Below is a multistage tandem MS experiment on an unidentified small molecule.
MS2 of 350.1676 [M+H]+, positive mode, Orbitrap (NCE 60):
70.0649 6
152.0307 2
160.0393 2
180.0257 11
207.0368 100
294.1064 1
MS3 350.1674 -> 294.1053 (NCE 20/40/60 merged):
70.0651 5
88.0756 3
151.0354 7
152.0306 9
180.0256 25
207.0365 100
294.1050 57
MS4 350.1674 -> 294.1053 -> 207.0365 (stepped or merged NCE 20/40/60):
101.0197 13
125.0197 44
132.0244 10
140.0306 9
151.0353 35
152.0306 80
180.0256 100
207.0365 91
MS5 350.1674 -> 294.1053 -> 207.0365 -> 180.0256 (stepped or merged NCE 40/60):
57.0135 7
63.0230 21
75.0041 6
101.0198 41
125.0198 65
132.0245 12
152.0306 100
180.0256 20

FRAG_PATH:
C18H22F2N3O2+ -(C4H8)-> C14H14F2N3O2+ -(C4H9NO)-> C10H5F2N2O+ -(CHN)-> C9H4F2NO+
Formula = C18H21F2N3O2
Smiles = CC1(O)CN(C(=O)c2cn(C(C)(C)C)nc2-c2ccc(F)cc2F)C1
